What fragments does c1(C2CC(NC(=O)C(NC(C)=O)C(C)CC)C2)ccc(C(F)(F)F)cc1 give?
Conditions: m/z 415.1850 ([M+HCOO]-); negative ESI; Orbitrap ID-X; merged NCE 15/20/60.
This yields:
STRONG (> 30 %):
369.1794 [C19H24F3N2O2-], 155.1184 [C8H15N2O-]
MEDIUM (5–30 %):
44.9978, 129.1028 [C6H13N2O-]
WEAK (≤ 5 %):
327.1690 [C17H22F3N2O-], 41.9981 [CNO-], 153.1027 [C8H13N2O-]
